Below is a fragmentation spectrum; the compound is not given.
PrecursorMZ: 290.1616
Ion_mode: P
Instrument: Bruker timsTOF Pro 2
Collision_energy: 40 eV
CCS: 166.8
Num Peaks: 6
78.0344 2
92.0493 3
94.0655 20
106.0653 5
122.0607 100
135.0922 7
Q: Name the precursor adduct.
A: [M+H]+
Q: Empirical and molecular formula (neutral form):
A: C14H19N5O2
Q: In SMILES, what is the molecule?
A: COc1ccc(CN2CCOC(c3nncn3C)C2)cn1
